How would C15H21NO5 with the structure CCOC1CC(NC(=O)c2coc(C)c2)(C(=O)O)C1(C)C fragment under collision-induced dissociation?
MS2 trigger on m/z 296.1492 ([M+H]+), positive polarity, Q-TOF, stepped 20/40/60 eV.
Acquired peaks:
109.0290 100 C6H5O2+
250.1443 40 C14H20NO3+
142.1230 13 C8H16NO+
81.0343 7 C5H5O+
96.0813 6 C6H10N+
143.1070 4 C8H15O2+
278.1392 3 C15H20NO4+
296.1501 3 C15H22NO5+
204.1022 3 C12H14NO2+
125.0965 2 C8H13O+
97.0654 2 C6H9O+
Ion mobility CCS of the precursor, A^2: 167.1
